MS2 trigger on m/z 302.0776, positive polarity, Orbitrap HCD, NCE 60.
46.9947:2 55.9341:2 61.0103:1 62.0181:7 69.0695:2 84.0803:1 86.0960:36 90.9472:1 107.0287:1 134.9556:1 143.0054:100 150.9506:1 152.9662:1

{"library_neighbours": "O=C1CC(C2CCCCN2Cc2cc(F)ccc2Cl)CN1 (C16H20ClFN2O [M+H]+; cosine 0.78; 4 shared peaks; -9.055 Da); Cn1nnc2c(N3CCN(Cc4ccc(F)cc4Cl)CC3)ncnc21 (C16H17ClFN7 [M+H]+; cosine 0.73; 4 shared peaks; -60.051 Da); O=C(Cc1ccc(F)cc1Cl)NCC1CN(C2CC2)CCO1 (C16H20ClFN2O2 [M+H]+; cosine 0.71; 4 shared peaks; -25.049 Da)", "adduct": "[M+H]+", "neutral_mass": "301.0703", "formula": "C14H17ClFNOS", "fragments": "143.0054 C7H5ClF+; 86.0960 C5H12N+; 62.0181 C2H6S+", "smiles": "O=C(CSCc1c(F)cccc1Cl)N1CCCCC1"}
